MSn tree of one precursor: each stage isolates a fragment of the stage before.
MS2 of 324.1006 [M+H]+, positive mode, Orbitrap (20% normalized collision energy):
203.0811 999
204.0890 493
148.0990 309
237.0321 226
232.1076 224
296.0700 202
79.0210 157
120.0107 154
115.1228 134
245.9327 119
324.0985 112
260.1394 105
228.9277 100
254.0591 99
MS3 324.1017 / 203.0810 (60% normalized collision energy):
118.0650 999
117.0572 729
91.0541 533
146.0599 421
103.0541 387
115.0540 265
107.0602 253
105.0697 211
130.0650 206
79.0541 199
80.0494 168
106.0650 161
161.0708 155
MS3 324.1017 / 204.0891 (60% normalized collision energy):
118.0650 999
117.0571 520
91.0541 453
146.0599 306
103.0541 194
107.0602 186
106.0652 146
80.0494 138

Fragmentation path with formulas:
C14H18N3O4S+, minus C3H7NO2S gives C11H11N2O2+
C14H18N3O4S+, minus C3H6NO2S gives C11H12N2O2+
1. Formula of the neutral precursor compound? C14H17N3O4S
2. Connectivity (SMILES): O=C1CC(c2ccc(NS(=O)(=O)N3CCC3)cc2)CC(=O)N1
